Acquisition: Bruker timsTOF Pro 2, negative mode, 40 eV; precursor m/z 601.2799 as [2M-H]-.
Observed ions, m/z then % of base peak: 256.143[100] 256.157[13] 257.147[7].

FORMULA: C16H19N3O3
